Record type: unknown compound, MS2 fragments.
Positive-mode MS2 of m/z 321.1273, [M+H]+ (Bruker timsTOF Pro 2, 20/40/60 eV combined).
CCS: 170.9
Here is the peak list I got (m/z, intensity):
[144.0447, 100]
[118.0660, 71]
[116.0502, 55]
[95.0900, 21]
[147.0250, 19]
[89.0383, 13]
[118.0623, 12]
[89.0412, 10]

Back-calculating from [M+H]+, 321.1273 - 1.0073 yields a neutral mass of 320.1200 Da.
How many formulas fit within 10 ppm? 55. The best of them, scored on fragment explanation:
C14H14F2N6O +1.0 ppm, 89%
C16H20N2O3S +1.7 ppm, 93%
C14H17FN6S -6.0 ppm, 89%
The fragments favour C16H20N2O3S (+1.7 ppm; RDBE 8).
Given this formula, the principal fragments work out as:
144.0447 C9H6NO+, loss of C7H15NO2S
118.0660 C8H8N+, loss of C8H13NO3S
116.0502 C8H6N+, loss of C8H15NO3S
89.0412 C4H9S+, loss of C12H12N2O3
Explained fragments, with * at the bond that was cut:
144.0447 *C(=O)c1cc2ccccc2[nH]1
118.0660 *c1cc2ccccc2[nH]1
116.0502 *c1cc2ccccc2[nH]1
The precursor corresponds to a C16H20N2O3S species with structure O=C(NCCC1CCS(=O)(=O)CC1)c1cc2ccccc2[nH]1.
